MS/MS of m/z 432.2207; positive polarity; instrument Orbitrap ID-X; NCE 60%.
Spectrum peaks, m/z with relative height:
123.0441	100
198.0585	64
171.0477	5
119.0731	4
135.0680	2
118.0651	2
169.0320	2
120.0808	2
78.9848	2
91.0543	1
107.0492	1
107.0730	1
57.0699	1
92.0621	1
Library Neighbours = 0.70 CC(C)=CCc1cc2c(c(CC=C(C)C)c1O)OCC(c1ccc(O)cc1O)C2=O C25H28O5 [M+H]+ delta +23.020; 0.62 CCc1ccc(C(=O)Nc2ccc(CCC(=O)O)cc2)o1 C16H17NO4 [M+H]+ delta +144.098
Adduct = [M+H]+
Formula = C24H33NO4S
Groups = sulfone, phenol, tertiary amine, benzene ring
Smiles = CC(C)(C)Oc1cc(CCC(C)(C)N2Cc3ccc(S(C)(=O)=O)cc3C2)ccc1O
